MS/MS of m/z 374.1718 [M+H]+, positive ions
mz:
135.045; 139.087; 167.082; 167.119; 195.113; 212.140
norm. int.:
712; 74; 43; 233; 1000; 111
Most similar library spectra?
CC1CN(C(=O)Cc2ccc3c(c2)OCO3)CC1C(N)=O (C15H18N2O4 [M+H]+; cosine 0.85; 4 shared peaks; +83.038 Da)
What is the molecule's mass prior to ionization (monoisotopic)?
373.1638
Candidate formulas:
C19H23N3O5 (+2.0 ppm), C22H22F3NO (-2.2 ppm), C14H21F2N7O3 (-7.7 ppm), C15H25FN5O3P (-9.1 ppm); 74 CHNOPSFCl formulas within 10 ppm
Which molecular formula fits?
C19H23N3O5
Rings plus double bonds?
10
Best-matching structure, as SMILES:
C1CCC2(C1)NC(=O)N(CCCNC(=O)Cc1ccc3c(c1)OCO3)C2=O
MS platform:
Bruker timsTOF Pro 2
CE:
40 eV
CCS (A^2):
194.5
